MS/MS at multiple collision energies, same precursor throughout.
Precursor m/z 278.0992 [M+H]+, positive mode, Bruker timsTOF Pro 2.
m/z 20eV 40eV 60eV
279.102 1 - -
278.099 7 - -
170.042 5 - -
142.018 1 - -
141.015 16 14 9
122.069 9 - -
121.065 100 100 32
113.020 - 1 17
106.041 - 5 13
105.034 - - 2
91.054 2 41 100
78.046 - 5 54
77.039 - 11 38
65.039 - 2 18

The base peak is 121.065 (C8H9O+) when the collision energy is low and 91.054 (C7H7+) when it is high.
- Write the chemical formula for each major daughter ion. 141.015 C7H3F2O+, 121.065 C8H9O+, 113.020 C6H3F2+, 106.041 C7H6O+, 91.054 C7H7+, 78.046 C6H6+, 77.039 C6H5+, 65.039 C5H5+
- What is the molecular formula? C15H13F2NO2
- Which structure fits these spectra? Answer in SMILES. COc1cccc(CNC(=O)c2cc(F)ccc2F)c1
